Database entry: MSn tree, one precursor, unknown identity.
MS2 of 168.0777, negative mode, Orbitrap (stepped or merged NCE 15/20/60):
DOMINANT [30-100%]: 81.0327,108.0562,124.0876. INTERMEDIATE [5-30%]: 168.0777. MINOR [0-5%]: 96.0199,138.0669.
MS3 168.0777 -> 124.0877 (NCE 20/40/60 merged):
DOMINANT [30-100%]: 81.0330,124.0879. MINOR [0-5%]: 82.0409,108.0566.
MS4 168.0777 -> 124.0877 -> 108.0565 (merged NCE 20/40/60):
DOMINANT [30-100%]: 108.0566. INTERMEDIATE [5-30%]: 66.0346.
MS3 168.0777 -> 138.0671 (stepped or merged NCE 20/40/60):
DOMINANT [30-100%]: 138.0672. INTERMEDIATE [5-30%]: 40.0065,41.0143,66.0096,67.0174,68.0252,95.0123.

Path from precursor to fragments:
C7H10N3O2- -(CO2)-> C6H10N3- -(CH4)-> C5H6N3-
C7H10N3O2- -(CH2O)-> C6H8N3O-
adduct: [M-H]-
formula: C7H11N3O2
smiles: CC(C)C(C(=O)O)c1ncn[nH]1
